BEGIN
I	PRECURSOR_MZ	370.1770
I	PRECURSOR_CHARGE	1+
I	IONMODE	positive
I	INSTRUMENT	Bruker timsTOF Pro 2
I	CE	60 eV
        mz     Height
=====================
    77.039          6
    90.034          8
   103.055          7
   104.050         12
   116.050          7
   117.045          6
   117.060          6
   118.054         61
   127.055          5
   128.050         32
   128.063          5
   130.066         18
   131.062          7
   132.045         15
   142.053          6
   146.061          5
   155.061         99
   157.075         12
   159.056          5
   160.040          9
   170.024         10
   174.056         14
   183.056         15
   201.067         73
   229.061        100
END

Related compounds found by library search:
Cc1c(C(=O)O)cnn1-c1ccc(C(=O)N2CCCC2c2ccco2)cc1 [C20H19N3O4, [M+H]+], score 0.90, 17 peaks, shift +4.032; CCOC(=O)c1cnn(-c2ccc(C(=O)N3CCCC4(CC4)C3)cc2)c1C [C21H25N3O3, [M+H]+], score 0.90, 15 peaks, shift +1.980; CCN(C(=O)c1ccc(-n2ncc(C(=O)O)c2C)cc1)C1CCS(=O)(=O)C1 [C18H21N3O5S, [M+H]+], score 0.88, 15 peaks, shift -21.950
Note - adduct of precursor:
[M+H]+
Formula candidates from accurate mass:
C20H23N3O4 (+2.3 ppm), C20H24ClN5 (-6.2 ppm), C17H27N3O4S (-6.8 ppm), C19H26F2NO2P (+7.6 ppm); 64 CHNOPSFCl formulas within 10 ppm
Molecular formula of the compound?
C20H23N3O4
Diagnostic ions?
77.039 = phenyl
Molecular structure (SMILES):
Cc1c(C(=O)O)cnn1-c1ccc(C(=O)N(CC2CCOC2)C2CC2)cc1
